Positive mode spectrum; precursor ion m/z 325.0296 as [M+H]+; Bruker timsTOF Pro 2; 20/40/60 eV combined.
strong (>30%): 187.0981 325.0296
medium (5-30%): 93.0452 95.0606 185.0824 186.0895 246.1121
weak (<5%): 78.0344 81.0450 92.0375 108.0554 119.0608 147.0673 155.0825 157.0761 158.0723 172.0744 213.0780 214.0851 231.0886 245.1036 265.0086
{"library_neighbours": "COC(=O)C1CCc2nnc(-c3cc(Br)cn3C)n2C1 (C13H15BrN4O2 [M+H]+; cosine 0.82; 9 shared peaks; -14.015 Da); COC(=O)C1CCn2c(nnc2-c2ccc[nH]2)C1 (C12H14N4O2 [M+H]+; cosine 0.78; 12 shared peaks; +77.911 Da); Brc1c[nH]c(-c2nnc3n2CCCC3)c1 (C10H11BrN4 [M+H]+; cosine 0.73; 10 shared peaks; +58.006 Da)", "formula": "C12H13BrN4O2", "neutral_losses": "Br (a bromine radical) to 246.1121", "smiles": "COC(=O)C1CCn2c(nnc2-c2cc(Br)c[nH]2)C1"}
